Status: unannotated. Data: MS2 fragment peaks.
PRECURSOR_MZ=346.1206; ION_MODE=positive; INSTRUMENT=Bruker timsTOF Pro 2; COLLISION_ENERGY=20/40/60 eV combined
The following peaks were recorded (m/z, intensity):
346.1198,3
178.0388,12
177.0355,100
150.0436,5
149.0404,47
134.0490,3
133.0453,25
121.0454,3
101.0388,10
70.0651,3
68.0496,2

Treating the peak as [M+H]+ leaves a neutral of 346.1206 - 1.0073 = 345.1133 Da.
We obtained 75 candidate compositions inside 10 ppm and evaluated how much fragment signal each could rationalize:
C10H16FN9O2S +0.4 ppm, 100%
C11H20N7O2PS -1.0 ppm, 100%
C17H16FN3O4 +2.4 ppm, 100%
NOTE: C17H16FN3O4 and C10H16FN9O2S tie on coverage -> reporting C17H16FN3O4 (+2.4 ppm, RDBE 11)
Given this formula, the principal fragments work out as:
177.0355 C10H6FO2+, loss of C7H11N3O2
149.0404 C9H6FO+, loss of C8H11N3O3
133.0453 C9H6F+, loss of C8H11N3O4
101.0388 C8H5+, loss of C9H12FN3O4
70.0651 C4H8N+, loss of C13H9FN2O4; pyrrolinium (proline/pyrrolidine immonium)
Answer: C17H16FN3O4, O1CC(C(=O)N2CC(O)CC2c2nc(C)no2)=Cc2cc(F)ccc21
